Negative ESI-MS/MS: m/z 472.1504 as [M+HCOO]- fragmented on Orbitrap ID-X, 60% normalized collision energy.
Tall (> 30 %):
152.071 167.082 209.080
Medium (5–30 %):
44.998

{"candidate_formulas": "C20H21F4N3O3 (+0.7 ppm), C18H26N3O7P (+3.2 ppm), C28H23ClFN (+4.4 ppm); 89 CHNOPSFCl formulas within 5 ppm", "formula": "C20H21F4N3O3", "precursor_ion": "C21H22F4N3O5-", "fragments": "167.082 C8H11N2O2-, 152.071 C8H10NO2-", "rdbe": "10", "name": "3-({1-[3-fluoro-5-(trifluoromethyl)phenyl]cyclopropyl}methyl)-1-[5-(oxan-4-yl)-1,2-oxazol-3-yl]urea", "smiles": "c1c(F)cc(C(F)(F)F)cc1C1(CNC(=O)Nc2cc(C3CCOCC3)on2)CC1"}
